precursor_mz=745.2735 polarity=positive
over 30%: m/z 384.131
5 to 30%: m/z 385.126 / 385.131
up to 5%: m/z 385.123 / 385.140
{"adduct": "[2M+Na]+", "neutral_mass": "361.1413", "formula": "C16H19F4N3O2", "fragments": "384.131 C16H19F4N3NaO2+", "instrument": "Bruker timsTOF Pro 2", "collision_energy": "60 eV", "ccs": "268.4"}
